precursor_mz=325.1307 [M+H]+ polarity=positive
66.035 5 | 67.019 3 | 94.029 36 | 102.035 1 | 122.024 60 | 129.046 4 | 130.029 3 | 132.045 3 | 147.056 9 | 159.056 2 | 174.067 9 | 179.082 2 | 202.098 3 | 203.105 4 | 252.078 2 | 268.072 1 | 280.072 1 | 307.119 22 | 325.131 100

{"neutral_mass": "324.1222", "candidate_formulas": "C11H22Cl2N6O (+0.6 ppm), C17H16N4O3 (+3.7 ppm), C14H18ClFN6 (-9.6 ppm); 47 CHNOPSFCl formulas within 10 ppm", "formula": "C17H16N4O3", "fragments": "307.119 C17H15N4O2+; 122.024 C6H4NO2+; 94.029 C5H4NO+", "neutral_losses": "H2O (water) to 307.119", "groups": "amide; benzene ring; pyridine; pyrimidine", "smiles": "CCN(Cc1nc2ccccc2c(=O)[nH]1)C(=O)c1cc[nH]c(=O)c1", "name": "N-ethyl-2-oxo-N-[(4-oxo-3,4-dihydroquinazolin-2-yl)methyl]-1,2-dihydropyridine-4-carboxamide", "instrument": "Bruker timsTOF Pro 2", "collision_energy": "20/40/60 eV combined"}
